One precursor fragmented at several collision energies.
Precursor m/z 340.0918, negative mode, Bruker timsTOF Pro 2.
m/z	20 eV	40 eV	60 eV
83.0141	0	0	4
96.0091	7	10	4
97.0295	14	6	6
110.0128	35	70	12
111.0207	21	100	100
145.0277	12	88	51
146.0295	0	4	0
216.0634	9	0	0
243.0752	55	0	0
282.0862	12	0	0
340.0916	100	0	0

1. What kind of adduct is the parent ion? [M-H]-
2. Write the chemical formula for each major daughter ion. 282.0862 C13H11F3N3O-, 145.0277 C7H4F3-
3. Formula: C15H14F3N3O3
4. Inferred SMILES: c1cc(C(C)NC(=O)Cn2[nH]c(=O)ccc2=O)ccc1C(F)(F)F
